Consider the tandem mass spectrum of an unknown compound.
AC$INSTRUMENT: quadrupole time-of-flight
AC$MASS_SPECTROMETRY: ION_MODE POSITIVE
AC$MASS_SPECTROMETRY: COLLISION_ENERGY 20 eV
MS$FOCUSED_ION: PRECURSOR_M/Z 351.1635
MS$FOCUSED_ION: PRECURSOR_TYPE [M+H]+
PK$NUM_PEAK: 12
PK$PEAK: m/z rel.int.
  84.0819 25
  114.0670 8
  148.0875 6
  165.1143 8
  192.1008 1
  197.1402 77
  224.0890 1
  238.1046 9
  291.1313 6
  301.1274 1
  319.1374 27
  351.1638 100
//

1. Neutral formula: C17H20F2N4O2
2. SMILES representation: O=C(Cc1cc(F)ccc1F)N1CCCCC1c1nc(COC)n[nH]1
